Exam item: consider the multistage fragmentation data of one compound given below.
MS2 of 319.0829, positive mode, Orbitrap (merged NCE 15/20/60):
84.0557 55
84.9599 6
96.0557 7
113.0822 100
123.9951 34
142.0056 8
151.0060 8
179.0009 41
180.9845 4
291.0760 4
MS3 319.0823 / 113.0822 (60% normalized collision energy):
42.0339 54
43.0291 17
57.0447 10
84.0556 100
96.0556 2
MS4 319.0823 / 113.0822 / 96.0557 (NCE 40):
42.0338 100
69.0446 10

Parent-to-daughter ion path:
C12H12ClN8O+, minus C8H3ClN4O gives C4H9N4+, minus H3N gives C4H6N3+
{"adduct": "[M+H]+", "formula": "C12H11ClN8O", "smiles": "Cn1cnnc1CNC(=O)c1ccc(-n2cnnn2)cc1Cl"}
